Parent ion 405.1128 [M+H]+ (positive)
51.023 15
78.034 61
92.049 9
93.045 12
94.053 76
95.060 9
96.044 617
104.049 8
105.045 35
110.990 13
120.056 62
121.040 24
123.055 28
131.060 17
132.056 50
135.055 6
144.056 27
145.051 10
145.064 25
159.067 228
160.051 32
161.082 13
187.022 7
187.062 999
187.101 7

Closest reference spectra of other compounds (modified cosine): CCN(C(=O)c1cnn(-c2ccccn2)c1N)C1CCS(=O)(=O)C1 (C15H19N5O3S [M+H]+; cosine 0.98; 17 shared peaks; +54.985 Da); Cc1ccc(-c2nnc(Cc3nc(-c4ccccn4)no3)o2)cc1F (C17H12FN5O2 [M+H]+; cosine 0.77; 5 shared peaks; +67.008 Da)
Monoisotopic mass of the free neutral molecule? 404.1055
Molecular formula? C20H16N6O2S
Key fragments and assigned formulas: 187.062 C9H7N4O+; 159.067 C8H7N4+; 105.045 C6H5N2+; 78.034 C5H4N+
Deduced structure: Nc1c(C(=O)Nc2cccc(NC(=O)c3cccs3)c2)cnn1-c1ccccn1
Instrument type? Orbitrap ID-X
Collision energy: NCE 60%
